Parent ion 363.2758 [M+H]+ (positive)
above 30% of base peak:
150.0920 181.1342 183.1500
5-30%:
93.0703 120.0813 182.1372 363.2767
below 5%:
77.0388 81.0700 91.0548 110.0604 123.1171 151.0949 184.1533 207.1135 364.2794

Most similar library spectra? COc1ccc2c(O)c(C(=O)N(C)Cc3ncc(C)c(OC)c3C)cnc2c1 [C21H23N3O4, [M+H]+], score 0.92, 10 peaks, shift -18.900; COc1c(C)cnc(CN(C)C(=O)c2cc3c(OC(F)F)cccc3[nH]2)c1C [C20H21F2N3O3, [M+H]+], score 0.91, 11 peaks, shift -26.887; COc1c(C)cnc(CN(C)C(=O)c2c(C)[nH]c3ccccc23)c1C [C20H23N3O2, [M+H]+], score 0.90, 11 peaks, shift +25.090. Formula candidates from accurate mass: C20H34N4O2 (+1.0 ppm), C19H39ClN2O2 (-4.1 ppm), C18H33F3N4 (+7.7 ppm), C20H39FO2S (+8.4 ppm), C15H32F2N8 (-9.0 ppm); 14 CHNOPSFCl formulas within 10 ppm. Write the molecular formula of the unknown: C20H34N4O2. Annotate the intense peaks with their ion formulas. 183.1500 C10H19N2O+; 181.1342 C10H17N2O+; 150.0920 C9H12NO+; 120.0813 C8H10N+; 93.0703 C7H9+. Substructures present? methoxy; secondary amine; urea; pyridine; piperidine. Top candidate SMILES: COc1c(C)cnc(CN(C)C(=O)NC2CC(C)(C)NC(C)(C)C2)c1C. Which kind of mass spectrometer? Bruker timsTOF Pro 2. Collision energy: stepped 20/40/60 eV. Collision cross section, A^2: 192.3.
